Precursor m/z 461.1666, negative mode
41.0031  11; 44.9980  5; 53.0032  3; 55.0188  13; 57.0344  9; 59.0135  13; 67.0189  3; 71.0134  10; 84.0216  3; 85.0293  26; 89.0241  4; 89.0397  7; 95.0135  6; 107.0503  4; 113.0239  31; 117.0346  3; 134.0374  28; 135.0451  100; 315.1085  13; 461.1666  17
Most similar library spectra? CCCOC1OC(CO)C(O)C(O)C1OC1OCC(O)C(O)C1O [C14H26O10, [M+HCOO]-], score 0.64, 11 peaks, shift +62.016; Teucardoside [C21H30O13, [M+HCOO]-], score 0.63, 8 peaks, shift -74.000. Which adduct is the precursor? [M-H]-. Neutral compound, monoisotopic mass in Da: 462.1737. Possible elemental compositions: C20H30O12 (+0.3 ppm), C14H23FN10O7 (+0.8 ppm), C17H34Cl2FN4O3P (+2.0 ppm), C15H29F6N2O5P (+4.4 ppm), C22H30N4O3S2 (-4.4 ppm); 130 CHNOPSFCl formulas within 5 ppm. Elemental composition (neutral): C20H30O12. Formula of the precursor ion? C20H29O12-. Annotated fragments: 135.0451 C8H7O2-; 134.0374 C8H6O2-; 113.0239 C5H5O3-; 85.0293 C4H5O2-; 55.0188 C3H3O-. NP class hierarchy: Shikimates and Phenylpropanoids > Phenylethanoids (C6-C2). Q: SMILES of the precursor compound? CC1OC(OC2C(O)C(CO)OC(OCCc3ccc(O)c(O)c3)C2O)C(O)C(O)C1O. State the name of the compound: Verbasoside. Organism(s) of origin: Rehmannia glutinosa, Barleria strigosa and 4 more. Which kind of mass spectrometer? Orbitrap ID-X, MSn scans merged into one pseudo-MS2. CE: NCE 20/40/45/60 merged.
